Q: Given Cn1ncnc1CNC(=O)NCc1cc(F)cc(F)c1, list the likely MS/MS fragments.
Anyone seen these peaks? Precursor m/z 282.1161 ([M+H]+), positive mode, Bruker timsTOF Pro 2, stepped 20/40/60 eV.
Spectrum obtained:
84.0560 59 C3H6N3+
96.0559 72 C4H6N3+
101.0199 3
113.0827 100 C4H9N4+
127.0358 17 C7H5F2+
139.0620 26 C5H7N4O+
CCS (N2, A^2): 163.9
